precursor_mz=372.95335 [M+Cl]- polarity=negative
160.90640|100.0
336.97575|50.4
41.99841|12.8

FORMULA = C12H11BrN4OS
FRAGMENTS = 336.97575 C12H10BrN4OS-; 160.90640 C4H2BrS-; 41.99841 CNO-
SMILES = O=C(NC1CN(c2cnccn2)C1)c1cc(Br)cs1
NAME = 4-bromo-N-[1-(pyrazin-2-yl)azetidin-3-yl]thiophene-2-carboxamide
INSTRUMENT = Orbitrap ID-X, MSn scans merged into one pseudo-MS2
COLLISION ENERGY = merged NCE 15/20/40/60
